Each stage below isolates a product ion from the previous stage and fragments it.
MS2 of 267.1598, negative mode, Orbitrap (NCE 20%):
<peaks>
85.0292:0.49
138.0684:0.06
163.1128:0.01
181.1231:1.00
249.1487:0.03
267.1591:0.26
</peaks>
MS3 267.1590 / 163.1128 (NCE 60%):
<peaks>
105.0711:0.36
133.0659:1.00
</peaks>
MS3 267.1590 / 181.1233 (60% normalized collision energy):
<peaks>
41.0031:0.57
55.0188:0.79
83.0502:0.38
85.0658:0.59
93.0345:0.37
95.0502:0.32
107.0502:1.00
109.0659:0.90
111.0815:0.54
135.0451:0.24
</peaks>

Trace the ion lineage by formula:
C15H23O4-, minus C4H8O3 gives C11H15O-
C15H23O4-, minus C4H6O2 gives C11H17O2-
adduct: [M-H]-
formula: C15H24O4
name: Acoric acid
smiles: CC(C)C(=O)C1(C(C)CC(=O)O)CCC(C)C(=O)C1
reported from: Solanum lycopersicum
